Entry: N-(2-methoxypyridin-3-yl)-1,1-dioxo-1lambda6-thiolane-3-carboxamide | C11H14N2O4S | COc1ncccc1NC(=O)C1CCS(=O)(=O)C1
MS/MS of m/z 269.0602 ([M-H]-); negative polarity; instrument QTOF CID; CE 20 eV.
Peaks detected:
90.986|397
173.072|62
203.082|369
205.098|296
221.039|43
269.060|1000
